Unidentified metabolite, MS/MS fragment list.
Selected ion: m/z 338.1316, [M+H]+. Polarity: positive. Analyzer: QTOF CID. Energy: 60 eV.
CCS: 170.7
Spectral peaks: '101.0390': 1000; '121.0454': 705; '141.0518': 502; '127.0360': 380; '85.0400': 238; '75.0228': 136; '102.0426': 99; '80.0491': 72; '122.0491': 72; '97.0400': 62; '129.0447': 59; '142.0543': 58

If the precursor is [M+H]+, then M = 338.1316 - 1.0073 = 337.1243 Da.
Taking C16H17F2N3O3 from the 60 candidates at 10 ppm (+1.6 ppm error, RDBE 9).
Observed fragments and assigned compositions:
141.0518 C8H7F2+, loss of C8H11N3O3
127.0360 C7H5F2+, loss of C9H13N3O3
121.0454 C8H6F+, loss of C8H12FN3O3
101.0390 C8H5+, loss of C8H13F2N3O3
97.0400 C4H5N2O+, loss of C12H13F2NO2
85.0400 C3H5N2O+, loss of C13H13F2NO2
80.0491 C5H6N+, loss of C11H12F2N2O3
75.0228 C6H3+, loss of C10H15F2N3O3
Final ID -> O=C(CCc1cc(F)ccc1F)NC1COCC1Oc1cn[nH]c1 | C16H17F2N3O3
